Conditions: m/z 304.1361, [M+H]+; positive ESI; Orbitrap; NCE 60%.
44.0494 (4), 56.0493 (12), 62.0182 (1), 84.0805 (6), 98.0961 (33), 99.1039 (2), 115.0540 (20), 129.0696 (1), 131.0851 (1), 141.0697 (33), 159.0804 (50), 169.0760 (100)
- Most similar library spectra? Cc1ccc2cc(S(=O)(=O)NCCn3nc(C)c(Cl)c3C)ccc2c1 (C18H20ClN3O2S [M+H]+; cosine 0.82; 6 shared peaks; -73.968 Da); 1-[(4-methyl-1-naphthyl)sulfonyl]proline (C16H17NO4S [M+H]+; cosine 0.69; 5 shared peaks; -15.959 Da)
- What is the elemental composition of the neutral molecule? C17H21NO2S
- Formula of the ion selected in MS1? C17H22NO2S+
- Write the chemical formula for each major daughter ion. 141.0697 C11H9+; 98.0961 C6H12N+; 84.0805 C5H10N+; 56.0493 C3H6N+; 44.0494 C2H6N+
- Peaks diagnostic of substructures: 84.0805 = tetrahydropyridinium (piperidine type)
- Predicted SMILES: Cc1ccc2cc(S(=O)(=O)N3CCC(C)CC3)ccc2c1
